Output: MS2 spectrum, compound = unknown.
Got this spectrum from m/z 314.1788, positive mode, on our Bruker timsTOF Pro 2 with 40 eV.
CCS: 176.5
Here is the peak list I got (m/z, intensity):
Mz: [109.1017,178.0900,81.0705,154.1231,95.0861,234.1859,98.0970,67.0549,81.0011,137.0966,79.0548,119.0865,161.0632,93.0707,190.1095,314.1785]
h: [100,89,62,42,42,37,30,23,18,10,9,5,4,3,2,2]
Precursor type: [M+H]+
Neutral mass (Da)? 313.1712
Give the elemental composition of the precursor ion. C16H28NO3S+
Which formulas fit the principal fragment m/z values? 178.0900 C7H16NO2S+, 154.1231 C9H16NO+, 109.1017 C8H13+, 95.0861 C7H11+, 81.0705 C6H9+
Interpret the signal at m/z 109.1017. C8H13+
Going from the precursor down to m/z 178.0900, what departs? C9H12O
Empirical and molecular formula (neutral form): C16H27NO3S
Degree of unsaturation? 4
Which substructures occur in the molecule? amide
What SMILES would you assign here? CS(=O)(=O)C1CCCC(NC(=O)CC2CC3CCC2C3)C1
